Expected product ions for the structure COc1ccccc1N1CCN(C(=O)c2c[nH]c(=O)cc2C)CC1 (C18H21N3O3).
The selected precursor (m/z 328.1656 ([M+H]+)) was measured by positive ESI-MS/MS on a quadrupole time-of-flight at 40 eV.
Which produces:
+, 0-5% | 118.065 [C8H8N+] / 108.045 [C6H6NO+] / 80.050 [C5H6N+]
++, 5-30% | 193.134 [C11H17N2O+] / 150.092 [C9H12NO+]
+++, 30-100% | 136.040 [C7H6NO2+]
